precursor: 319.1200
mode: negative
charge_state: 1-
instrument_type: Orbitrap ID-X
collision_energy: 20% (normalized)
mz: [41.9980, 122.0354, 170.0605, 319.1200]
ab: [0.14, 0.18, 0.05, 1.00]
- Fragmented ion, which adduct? [M-H]-
- Neutral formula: C18H16N4O2
- Diagnostic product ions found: 41.9980 = cyanate
- Identify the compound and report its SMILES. c1cc2ccccc2cc1C(=O)NCCNC(=O)c1cnccn1
